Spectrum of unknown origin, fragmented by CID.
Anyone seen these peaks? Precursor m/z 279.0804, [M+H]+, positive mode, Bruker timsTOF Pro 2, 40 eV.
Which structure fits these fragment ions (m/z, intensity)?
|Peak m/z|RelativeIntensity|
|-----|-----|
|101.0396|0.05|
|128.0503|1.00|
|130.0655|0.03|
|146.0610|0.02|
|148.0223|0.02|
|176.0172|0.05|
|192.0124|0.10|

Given [M+H]+, one obtains M = 279.0804 - 1.0073 = 278.0731 Da.
With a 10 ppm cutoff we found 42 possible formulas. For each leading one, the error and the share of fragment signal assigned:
C13H12ClFN4 -1.2 ppm, 96%
C11H8F2N6O +1.3 ppm, 99%
C13H14N2O3S +2.2 ppm, 100%
C8H9F3N6O2 -2.8 ppm, 100%
C7H15N6O2PS +5.9 ppm, 100%
Fragment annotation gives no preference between C13H14N2O3S and C8H9F3N6O2; C13H14N2O3S is the formula (+2.2 ppm, RDBE 8).
Formulas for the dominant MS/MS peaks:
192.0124 C9H6NO2S+, loss of C4H9NO
176.0172 C9H6NOS+, loss of C4H9NO2
130.0655 C9H8N+, loss of C4H7NO3S
128.0503 C9H6N+, loss of C4H9NO3S
The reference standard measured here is (3R)-1-(quinoline-8-sulfonyl)pyrrolidin-3-ol, C13H14N2O3S, O=S(=O)(c1cccc2cccnc12)N1CCC(O)C1.
